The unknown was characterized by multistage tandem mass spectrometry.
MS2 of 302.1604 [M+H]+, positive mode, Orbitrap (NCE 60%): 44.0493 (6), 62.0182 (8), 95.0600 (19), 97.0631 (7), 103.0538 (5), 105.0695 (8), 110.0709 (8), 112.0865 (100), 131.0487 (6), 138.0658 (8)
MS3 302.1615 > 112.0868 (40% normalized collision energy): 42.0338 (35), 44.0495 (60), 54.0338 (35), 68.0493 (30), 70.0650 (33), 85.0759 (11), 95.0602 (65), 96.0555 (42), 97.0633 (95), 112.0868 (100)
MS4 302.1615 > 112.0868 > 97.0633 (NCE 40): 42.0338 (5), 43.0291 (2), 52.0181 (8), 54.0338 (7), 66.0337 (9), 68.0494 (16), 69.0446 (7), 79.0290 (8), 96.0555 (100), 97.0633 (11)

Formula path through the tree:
C15H20N5O2+ -(C10H10N2O2)-> C5H10N3+ -(CH3)-> C4H7N3+
{"formula": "C15H19N5O2", "smiles": "Cc1cn(C)nc1NC(=O)NCCc1cccc(C(N)=O)c1", "name": "3-(2-{[(1,4-dimethyl-1H-pyrazol-3-yl)carbamoyl]amino}ethyl)benzamide"}
